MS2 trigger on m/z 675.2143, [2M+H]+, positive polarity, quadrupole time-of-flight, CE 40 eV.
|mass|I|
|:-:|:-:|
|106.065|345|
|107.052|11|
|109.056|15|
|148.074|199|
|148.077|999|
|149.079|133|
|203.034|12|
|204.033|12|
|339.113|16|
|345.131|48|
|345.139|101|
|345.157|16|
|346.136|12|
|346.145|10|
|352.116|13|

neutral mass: 337.1038
formula: C16H14F3N3O2
precursor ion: C32H29F6N6O4+
smiles: CC(=O)Nc1ccc(CNC(=O)c2ccc(C(F)(F)F)cn2)cc1
name: N-[(4-acetamidophenyl)methyl]-5-(trifluoromethyl)pyridine-2-carboxamide
